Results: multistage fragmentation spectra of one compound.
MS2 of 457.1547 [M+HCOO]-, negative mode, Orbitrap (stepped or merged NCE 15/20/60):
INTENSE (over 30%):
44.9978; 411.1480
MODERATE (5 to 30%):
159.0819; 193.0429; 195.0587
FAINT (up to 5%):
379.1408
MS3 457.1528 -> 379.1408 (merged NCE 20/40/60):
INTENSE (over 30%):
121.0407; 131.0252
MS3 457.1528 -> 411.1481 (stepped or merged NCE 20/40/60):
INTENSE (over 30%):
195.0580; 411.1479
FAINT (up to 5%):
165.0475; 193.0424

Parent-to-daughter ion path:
C24H26ClN2O5- -(CH2O2)-> C23H24ClN2O3-
Question: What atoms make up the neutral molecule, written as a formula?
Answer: C23H25ClN2O3
Question: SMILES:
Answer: CN1C(=O)CCc2cc(C(=O)NCC3(c4ccc(Cl)cc4)CCOCC3)ccc21
